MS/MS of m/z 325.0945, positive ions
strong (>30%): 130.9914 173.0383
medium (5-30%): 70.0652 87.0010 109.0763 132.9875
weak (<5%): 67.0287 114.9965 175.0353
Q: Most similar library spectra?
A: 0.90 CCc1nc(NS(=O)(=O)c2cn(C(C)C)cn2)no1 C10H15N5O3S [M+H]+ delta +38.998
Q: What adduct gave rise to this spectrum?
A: [M+H]+
Q: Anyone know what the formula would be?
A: C11H15F3N4O2S
Q: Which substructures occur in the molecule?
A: nitrile; sulfonamide; imidazole; trifluoromethyl
Q: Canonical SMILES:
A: CC(C)n1cnc(S(=O)(=O)N(CCC#N)CC(F)(F)F)c1
Q: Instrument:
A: Bruker timsTOF Pro 2
Q: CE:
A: 40 eV
Q: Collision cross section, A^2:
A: 161.7
